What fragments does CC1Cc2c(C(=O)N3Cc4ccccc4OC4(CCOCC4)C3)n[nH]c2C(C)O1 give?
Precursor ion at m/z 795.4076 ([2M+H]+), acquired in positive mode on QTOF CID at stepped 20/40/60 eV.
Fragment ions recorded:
* m=398.208 h=1.000 (C22H28N3O4+)
* m=292.166 h=0.658 (C15H22N3O3+)
* m=179.082 h=0.118 (C9H11N2O2+)
* m=196.109 h=0.079 (C9H14N3O2+)
* m=97.065 h=0.051 (C6H9O+)
* m=262.156 h=0.051 (C14H20N3O2+)
* m=274.155 h=0.022 (C15H20N3O2+)
